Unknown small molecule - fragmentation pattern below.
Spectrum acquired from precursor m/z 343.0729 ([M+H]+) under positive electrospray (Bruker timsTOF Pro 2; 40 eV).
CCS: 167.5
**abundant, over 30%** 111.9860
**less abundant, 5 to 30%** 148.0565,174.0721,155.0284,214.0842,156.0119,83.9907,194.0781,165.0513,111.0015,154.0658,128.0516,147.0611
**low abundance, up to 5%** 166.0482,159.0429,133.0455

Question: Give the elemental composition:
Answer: C15H13F3N2O2S
Question: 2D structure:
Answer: FC(F)(F)c1ccccc1C1CN(C(=O)c2cscn2)CCO1
Question: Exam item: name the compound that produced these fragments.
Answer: 4-(1,3-thiazole-4-carbonyl)-2-[2-(trifluoromethyl)phenyl]morpholine
